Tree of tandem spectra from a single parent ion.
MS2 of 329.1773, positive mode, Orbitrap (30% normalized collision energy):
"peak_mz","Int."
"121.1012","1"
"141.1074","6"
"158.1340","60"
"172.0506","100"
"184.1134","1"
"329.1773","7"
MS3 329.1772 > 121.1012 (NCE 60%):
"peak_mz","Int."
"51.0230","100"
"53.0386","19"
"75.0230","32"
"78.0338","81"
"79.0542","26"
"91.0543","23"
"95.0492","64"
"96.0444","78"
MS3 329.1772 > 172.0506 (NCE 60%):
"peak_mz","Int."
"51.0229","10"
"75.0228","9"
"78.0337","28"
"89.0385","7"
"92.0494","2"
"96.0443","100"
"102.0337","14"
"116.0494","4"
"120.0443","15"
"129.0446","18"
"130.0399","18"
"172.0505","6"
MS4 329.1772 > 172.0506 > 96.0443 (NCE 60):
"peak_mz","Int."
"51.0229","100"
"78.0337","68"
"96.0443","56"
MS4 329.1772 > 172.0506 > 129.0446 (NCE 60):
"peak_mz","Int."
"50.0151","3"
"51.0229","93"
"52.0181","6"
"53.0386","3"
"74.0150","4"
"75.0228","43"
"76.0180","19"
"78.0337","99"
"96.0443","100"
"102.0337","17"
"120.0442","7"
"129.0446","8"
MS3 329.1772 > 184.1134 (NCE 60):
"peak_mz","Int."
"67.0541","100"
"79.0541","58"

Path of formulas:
C18H22FN4O+ -(C9H9FN4O)-> C9H13+
C18H22FN4O+ -(C9H16FN)-> C9H6N3O+ -(C4N2)-> C5H6NO+
C18H22FN4O+ -(C9H16FN)-> C9H6N3O+ -(CHNO)-> C8H5N2+
C18H22FN4O+ -(C8H7N3)-> C10H15FNO+
{"adduct": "[M+H]+", "formula": "C18H21FN4O", "smiles": "c1ccc2nnc(NC(=O)N3C4CCC3CC(CCF)C4)cc2c1"}
